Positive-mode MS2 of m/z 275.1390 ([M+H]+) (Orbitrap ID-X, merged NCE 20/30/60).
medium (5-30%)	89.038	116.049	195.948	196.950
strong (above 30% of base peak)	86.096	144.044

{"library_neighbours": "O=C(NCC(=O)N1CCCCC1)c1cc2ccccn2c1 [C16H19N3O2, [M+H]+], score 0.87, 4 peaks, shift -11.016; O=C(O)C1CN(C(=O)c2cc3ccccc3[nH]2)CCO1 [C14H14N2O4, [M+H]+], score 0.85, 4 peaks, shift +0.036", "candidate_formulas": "C15H18N2O3 (-0.1 ppm), C12H22ClF3O (+2.2 ppm), C8H18N8OS (-2.6 ppm), C11H22F3O2P (+2.8 ppm), C10H21F3N2OS (-3.4 ppm); 11 CHNOPSFCl formulas within 5 ppm", "formula": "C15H18N2O3", "name": "N-(1H-indol-2-ylcarbonyl)norleucine", "smiles": "CCCCC(NC(=O)c1cc2ccccc2[nH]1)C(=O)O"}
